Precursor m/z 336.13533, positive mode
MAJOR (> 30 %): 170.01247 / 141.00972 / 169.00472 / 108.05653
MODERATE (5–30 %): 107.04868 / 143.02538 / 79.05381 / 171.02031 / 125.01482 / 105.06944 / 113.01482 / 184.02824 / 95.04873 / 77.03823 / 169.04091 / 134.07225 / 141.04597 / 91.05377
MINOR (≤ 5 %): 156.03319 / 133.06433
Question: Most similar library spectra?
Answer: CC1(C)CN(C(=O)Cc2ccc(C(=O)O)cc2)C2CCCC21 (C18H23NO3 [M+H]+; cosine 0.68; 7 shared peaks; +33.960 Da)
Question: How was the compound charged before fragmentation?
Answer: [M+H]+
Question: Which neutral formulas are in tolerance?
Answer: C12H23ClN5O2P (+0.8 ppm), C18H22ClNO3 (-2.3 ppm), C17H19F2N3S (+3.8 ppm), C19H17F4N (-4.9 ppm); 28 CHNOPSFCl formulas within 5 ppm
Question: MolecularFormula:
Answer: C18H22ClNO3
Question: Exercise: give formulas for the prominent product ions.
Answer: 170.01247 C8H7ClO2+, 169.00472 C8H6ClO2+, 143.02538 C7H8ClO+, 141.00972 C7H6ClO+, 107.04868 C7H7O+
Question: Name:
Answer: 2-[(5-chloro-2-ethoxy-3-methoxybenzyl)amino]-1-phenylethanol
Question: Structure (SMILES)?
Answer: CCOc1c(CNCC(O)c2ccccc2)cc(Cl)cc1OC
Question: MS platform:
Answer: Orbitrap ID-X
Question: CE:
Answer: NCE 60
